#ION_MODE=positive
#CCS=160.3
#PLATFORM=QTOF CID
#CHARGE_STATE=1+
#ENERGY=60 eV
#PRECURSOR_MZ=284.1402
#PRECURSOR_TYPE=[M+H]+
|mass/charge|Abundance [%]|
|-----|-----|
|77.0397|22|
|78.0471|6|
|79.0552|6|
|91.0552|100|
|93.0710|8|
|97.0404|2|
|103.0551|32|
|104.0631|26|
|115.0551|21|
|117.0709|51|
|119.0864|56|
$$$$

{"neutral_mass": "283.1321", "fragments": "119.0864 C9H11+, 117.0709 C9H9+, 115.0551 C9H7+, 104.0631 C8H8+, 103.0551 C8H7+, 93.0710 C7H9+, 91.0552 C7H7+, 77.0397 C6H5+", "formula": "C16H17N3O2", "name": "3-(5-methyl-1,3-oxazol-4-yl)-5-[2-(2-methylphenyl)propyl]-1,2,4-oxadiazole", "smiles": "Cc1ccccc1C(C)Cc1nc(-c2ncoc2C)no1"}
